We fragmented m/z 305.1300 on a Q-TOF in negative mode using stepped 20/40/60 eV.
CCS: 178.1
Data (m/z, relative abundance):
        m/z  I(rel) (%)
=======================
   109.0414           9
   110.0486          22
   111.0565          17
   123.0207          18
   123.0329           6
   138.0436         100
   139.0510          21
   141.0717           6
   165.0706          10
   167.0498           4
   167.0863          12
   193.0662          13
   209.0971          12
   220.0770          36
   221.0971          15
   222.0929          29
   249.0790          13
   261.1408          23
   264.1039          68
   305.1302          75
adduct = [M-H]-
precursor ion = C19H17N2O2-
fragments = 261.1408 C18H17N2-, 138.0436 C6H6N2O2-, 110.0486 C5H6N2O-
formula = C19H18N2O2
groups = amide, benzene ring
smiles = Cc1noc(C)c1NC(=O)C1CC1c1cccc2ccccc12
name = N-(3,5-dimethyl-1,2-oxazol-4-yl)-2-(naphthalen-1-yl)cyclopropane-1-carboxamide
